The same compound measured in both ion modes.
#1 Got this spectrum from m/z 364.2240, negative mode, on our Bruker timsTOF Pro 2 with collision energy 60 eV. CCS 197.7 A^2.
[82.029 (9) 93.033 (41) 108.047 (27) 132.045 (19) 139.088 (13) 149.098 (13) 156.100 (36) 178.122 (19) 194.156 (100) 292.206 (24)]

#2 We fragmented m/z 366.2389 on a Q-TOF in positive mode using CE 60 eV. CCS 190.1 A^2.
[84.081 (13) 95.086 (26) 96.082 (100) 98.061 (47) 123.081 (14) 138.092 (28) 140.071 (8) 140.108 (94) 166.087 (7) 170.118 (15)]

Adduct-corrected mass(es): 365.2313 from 364.2240 as [M-H]-; 365.2316 from 366.2389 as [M+H]+.
- Empirical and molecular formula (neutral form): C19H31N3O4
- Assign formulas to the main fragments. from the [M+H]+ precursor, 140.108 C8H14NO+; 138.092 C8H12NO+; 98.061 C5H8NO+; 96.082 C6H10N+; 95.086 C7H11+
- Output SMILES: O=C(O)CCC1CCCN(C(=O)C2CCCN(C(=O)N3CCCC3)C2)C1
- Record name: 3-{1-[1-(pyrrolidine-1-carbonyl)piperidine-3-carbonyl]piperidin-3-yl}propanoic acid
